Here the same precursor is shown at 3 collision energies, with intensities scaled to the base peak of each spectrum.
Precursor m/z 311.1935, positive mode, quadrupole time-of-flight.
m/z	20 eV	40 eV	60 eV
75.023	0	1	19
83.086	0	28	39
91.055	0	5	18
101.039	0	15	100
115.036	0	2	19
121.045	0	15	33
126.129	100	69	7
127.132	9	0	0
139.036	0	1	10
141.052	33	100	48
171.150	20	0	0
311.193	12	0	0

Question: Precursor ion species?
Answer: [M+H]+
Question: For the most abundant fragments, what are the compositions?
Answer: 171.150 C9H19N2O+; 141.052 C8H7F2+; 126.129 C8H16N+; 121.045 C8H6F+; 115.036 C6H5F2+; 83.086 C6H11+; 75.023 C6H3+
Question: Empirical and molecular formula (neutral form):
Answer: C17H24F2N2O
Question: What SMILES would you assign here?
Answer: CC(NC(=O)C(N)CC1CCCCC1)c1ccc(F)c(F)c1
